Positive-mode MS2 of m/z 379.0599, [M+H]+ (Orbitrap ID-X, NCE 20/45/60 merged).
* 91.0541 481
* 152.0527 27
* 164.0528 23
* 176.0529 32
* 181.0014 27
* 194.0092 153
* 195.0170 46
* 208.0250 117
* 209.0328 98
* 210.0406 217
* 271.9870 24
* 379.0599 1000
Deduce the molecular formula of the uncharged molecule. C17H18N2O2S3
Please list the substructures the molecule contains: sulfonamide, benzene ring, thiophene, thiazole
What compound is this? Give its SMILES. s1cc(-c2nc(C(C)C)cs2)cc1S(=O)(=O)NCc1ccccc1
Identity: N-BENZYL-4-[4-(PROPAN-2-YL)-1,3-THIAZOL-2-YL]THIOPHENE-2-SULFONAMIDE
